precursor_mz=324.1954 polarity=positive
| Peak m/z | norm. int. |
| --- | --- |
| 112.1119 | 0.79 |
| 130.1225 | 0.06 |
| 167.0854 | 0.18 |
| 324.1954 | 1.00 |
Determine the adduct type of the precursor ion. [M+H]+. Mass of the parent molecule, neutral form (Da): 323.1885. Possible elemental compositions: C13H29N3O4S (+0.8 ppm), C21H25NO2 (-1.3 ppm), C16H26ClN5 (+1.4 ppm), C12H27FN5O2P (-1.6 ppm); 13 CHNOPSFCl formulas within 5 ppm. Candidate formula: C21H25NO2. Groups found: ester; tertiary amine; benzene ring; piperidine. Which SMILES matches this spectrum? c1cccc(C(C(=O)OC2CCCN(CC)C2)c2ccccc2)c1. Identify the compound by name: piperidolate. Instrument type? Orbitrap ID-X. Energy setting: NCE 20%.
